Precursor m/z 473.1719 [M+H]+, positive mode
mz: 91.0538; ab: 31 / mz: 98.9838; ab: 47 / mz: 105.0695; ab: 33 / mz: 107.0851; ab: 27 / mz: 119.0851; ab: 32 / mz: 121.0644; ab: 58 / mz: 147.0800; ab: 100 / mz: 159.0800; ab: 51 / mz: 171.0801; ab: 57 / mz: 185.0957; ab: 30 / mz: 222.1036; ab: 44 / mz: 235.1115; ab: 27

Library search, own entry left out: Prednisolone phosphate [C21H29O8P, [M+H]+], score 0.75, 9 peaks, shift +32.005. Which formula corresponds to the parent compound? C22H30FO8P. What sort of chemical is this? Pregnane steroids. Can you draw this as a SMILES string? CC1CC2C3CCC4=CC(=O)C=CC4(C)C3(F)C(O)CC2(C)C1(O)C(=O)COP(=O)(O)O. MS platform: Orbitrap ID-X. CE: 60% (normalized).
